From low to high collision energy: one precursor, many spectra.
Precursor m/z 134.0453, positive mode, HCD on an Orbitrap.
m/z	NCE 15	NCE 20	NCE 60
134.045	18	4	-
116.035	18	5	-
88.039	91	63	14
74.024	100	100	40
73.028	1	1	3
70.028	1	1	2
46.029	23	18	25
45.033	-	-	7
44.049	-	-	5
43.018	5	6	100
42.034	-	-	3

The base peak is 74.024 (C2H4NO2+) when the collision energy is low and 43.018 (C2H3O+) when it is high.
{"adduct": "[M+H]+", "fragments": "116.035 C4H6NO3+, 88.039 C3H6NO2+, 74.024 C2H4NO2+, 46.029 CH4NO+, 43.018 C2H3O+", "formula": "C4H7NO4", "smiles": "NC(CC(=O)O)C(=O)O", "name": "L-aspartic acid", "reported_from": "Caenorhabditis elegans, Homo sapiens and 21 more"}
